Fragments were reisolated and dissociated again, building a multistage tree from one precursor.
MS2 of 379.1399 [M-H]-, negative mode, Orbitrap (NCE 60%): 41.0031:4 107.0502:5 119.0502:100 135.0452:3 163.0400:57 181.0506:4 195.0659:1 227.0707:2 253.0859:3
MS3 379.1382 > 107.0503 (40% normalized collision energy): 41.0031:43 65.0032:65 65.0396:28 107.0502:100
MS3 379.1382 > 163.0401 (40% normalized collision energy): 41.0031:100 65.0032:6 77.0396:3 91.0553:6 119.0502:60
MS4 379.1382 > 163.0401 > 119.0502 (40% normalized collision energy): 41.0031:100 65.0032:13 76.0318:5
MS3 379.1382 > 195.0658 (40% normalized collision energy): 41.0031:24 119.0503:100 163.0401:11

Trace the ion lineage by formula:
C19H23O8- -(C12H16O7)-> C7H7O-
C19H23O8- -(C10H16O5)-> C9H7O3- -(CO2)-> C8H7O-
C19H23O8- -(C9H12O4)-> C10H11O4-
1. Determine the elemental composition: C19H24O8
2. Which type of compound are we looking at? Benzenoids > Benzene and substituted derivatives > Benzoic acids and derivatives
3. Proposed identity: methyl 4-(4,6-dihydroxy-5-methoxy-2,5-dimethyl-3-oxocyclohexen-1-yl)oxy-2-hydroxy-3,6-dimethylbenzoate
4. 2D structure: COC(=O)c1c(C)cc(OC2=C(C)C(=O)C(O)C(C)(OC)C2O)c(C)c1O
